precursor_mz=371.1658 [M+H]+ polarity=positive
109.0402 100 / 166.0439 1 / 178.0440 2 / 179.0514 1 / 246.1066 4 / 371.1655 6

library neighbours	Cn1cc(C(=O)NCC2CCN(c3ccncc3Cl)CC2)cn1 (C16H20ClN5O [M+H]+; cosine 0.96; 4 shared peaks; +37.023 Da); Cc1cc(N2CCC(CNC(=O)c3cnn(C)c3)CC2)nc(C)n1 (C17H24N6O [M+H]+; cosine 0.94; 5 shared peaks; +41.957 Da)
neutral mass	370.1576
formula	C18H22N6OS
smiles	Cc1csc2ncnc(N3CCC(CNC(=O)c4cnn(C)c4)CC3)c12
name	1-methyl-N-[(1-{5-methylthieno[2,3-d]pyrimidin-4-yl}piperidin-4-yl)methyl]-1H-pyrazole-4-carboxamide
instrument	Bruker timsTOF Pro 2
collision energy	40 eV
ccs	191.9
